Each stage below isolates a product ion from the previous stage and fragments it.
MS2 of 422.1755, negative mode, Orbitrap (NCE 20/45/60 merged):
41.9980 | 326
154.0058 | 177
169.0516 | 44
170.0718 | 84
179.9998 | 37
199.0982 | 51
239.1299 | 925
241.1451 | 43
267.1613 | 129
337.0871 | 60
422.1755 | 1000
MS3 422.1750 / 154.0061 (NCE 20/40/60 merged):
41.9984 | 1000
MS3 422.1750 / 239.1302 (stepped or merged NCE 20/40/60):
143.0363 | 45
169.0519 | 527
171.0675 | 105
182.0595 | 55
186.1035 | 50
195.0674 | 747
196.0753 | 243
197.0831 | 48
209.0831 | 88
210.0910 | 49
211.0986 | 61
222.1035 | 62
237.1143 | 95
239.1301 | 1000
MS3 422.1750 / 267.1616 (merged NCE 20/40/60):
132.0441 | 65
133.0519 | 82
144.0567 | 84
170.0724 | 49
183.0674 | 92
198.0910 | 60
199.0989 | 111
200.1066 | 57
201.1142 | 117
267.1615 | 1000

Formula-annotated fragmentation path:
C23H25ClN5O-, minus C16H20N4 gives C7H5ClNO-
C23H25ClN5O-, minus C9H10ClNO gives C14H15N4-
C23H25ClN5O-, minus C7H6ClNO gives C16H19N4-
{"adduct": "[M-H]-", "formula": "C23H26ClN5O", "class": "Organoheterocyclic compounds / Piperidines", "smiles": "O=C(c1ccccc1Cl)N1CCC2(CC1)Nc1cccnc1N=C2NC1CCCC1", "name": "1-(2-CHLOROBENZOYL)-N-CYCLOPENTYL-1'H-SPIRO[PIPERIDINE-4,2'-PYRIDO[2,3-B]PYRAZIN]-3'-AMINE"}
